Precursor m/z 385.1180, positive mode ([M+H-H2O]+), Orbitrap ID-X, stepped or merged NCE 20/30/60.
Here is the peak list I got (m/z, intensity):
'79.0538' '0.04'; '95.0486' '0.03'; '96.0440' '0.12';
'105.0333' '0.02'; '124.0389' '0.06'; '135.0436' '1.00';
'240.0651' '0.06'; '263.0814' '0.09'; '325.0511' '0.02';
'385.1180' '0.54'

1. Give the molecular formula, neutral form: C23H18N2O5
2. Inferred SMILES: c1ccc2c(c1)C(O)(CC(=O)c1ccccn1)C(=O)N2Cc1ccc2c(c1)OCO2
